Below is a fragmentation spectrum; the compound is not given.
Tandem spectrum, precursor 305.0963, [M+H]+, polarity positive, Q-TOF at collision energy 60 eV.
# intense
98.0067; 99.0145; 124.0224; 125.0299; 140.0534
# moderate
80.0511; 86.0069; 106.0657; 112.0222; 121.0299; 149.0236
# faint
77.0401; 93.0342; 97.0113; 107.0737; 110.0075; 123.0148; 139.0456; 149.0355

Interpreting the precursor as [M+H]+ gives M = 305.0963 - 1.0073, i.e. 304.0890 Da.
Candidates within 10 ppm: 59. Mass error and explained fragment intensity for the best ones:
C8H16N8OS2 +0.6 ppm, 100%
C12H17FN2O4S -0.9 ppm, 100%
C15H16N2O3S +2.8 ppm, 100%
C10H17ClN6OS +5.6 ppm, 100%
C9H17N6O2PS +6.2 ppm, 100%
Tie-break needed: C15H16N2O3S = C8H16N8OS2 on fragment coverage. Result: C15H16N2O3S (+2.8 ppm, RDBE 9).
Fragment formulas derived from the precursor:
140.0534 C7H10NS+, loss of C8H7NO3
125.0299 C6H7NS+, loss of C9H10NO3
124.0224 C6H6NS+, loss of C9H11NO3
112.0222 C5H6NS+, loss of C10H11NO3
86.0069 C3H4NS+, loss of C12H13NO3
Fragment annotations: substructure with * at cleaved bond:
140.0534 *C(C)(CC)c1nccs1
112.0222 *C(*)(C)c1nccs1
86.0069 *c1nccs1
Pretty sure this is CCC(C)(NC(=O)c1ccc(C(=O)O)cc1)c1nccs1 - formula checks out as C15H16N2O3S.
